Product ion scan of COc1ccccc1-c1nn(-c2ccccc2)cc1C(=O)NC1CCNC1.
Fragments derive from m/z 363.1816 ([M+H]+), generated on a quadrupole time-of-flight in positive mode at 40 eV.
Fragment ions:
277.0979: 100 (C17H13N2O2+) / 262.0750: 67 (C16H10N2O2+) / 249.1030: 21 (C16H13N2O+) / 261.0669: 4 (C16H9N2O2+) / 130.0658: 3 / 221.1084: 3 (C15H13N2+) / 146.0609: 2
CCS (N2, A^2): 194.5
